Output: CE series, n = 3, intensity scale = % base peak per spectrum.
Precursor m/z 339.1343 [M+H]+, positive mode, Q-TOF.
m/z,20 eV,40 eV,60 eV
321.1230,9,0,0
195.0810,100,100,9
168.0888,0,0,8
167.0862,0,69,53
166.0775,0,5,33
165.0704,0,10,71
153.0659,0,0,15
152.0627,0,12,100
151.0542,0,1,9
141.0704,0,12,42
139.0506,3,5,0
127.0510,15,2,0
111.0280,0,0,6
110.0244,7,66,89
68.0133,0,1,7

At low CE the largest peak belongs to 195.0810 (C14H11O+); by high CE, 152.0627 (C12H8+) is largest.
fragments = 195.0810 C14H11O+; 167.0862 C13H11+; 165.0704 C13H9+; 152.0627 C12H8+; 141.0704 C11H9+; 127.0510 C5H7N2O2+; 110.0244 C5H4NO2+
formula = C19H18N2O4
smiles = Cc1ocnc1C(=O)NCC(Cc1ccc2ccccc2c1)C(=O)O
name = 3-[(5-methyl-1,3-oxazol-4-yl)formamido]-2-[(naphthalen-2-yl)methyl]propanoic acid
